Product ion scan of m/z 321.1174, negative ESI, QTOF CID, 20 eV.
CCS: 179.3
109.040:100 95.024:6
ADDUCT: [M-H]-
NEUTRAL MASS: 322.1241
FORMULA: C15H16F2N4O2
PRECURSOR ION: C15H15F2N4O2-
FRAGMENTS: 109.040 C5H5N2O-; 95.024 C4H3N2O-
SMILES: CN(CC(=O)Nc1cc(F)cc(F)c1)Cc1noc(C2CC2)n1
NAME: 2-{[(5-cyclopropyl-1,2,4-oxadiazol-3-yl)methyl](methyl)amino}-N-(3,5-difluorophenyl)acetamide
